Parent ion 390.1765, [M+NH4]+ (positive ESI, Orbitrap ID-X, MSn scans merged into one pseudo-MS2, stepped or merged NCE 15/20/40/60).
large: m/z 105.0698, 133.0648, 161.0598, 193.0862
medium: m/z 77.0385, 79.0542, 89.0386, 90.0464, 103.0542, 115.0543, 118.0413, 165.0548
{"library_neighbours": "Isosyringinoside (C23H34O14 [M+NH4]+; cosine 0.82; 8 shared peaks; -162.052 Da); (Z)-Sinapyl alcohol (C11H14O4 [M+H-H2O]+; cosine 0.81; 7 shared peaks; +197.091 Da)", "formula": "C17H24O9", "class": "Organic oxygen compounds > Organooxygen compounds > Carbohydrates and carbohydrate conjugates", "np_class": "Terpenoids > Monoterpenoids", "name": "Syringin", "smiles": "COc1cc(C=CCO)cc(OC)c1OC1OC(CO)C(O)C(O)C1O", "reported_from": "Eleutherococcus senticosus, Viscum album, Magnolia obovata, among others"}
